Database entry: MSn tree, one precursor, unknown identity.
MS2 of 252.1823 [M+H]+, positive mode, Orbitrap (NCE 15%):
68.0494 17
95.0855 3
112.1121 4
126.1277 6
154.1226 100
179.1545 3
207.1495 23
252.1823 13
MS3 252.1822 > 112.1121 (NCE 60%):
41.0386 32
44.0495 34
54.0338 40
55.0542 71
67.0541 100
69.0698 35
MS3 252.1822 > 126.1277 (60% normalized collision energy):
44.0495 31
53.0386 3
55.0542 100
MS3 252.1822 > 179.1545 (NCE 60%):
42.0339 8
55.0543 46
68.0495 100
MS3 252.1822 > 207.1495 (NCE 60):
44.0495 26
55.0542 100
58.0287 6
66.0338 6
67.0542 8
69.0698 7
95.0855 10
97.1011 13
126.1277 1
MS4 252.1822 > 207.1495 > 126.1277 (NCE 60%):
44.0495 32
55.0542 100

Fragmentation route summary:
C12H22N5O+ -(C5H8N4O)-> C7H14N+
C12H22N5O+ -(C4H6N4O)-> C8H16N+
Which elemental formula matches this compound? C12H21N5O
Structure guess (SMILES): n1nc(CN)cn1CC(=O)NCC1CCCCC1
